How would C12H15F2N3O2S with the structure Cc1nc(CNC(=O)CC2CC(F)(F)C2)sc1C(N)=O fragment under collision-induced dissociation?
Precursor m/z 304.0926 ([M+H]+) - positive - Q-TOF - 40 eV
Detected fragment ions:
77.0209 8 C3H3F2+
83.0619 3
85.0461 12 C5H6F+
91.0365 5 C4H5F2+
100.0223 2
105.0520 4 C5H7F2+
110.0069 3
111.0563 3
112.0227 11
127.0336 23
143.0281 2
155.0282 100
172.0549 7
